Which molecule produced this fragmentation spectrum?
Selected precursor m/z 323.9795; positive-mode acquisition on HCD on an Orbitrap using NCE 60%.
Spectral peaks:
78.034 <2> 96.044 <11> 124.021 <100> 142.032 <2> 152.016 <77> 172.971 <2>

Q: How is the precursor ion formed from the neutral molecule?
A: [M+H]+
Q: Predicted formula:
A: C12H10BrN3OS
Q: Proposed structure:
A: O=C(CSc1ccccn1)Nc1ccc(Br)cn1
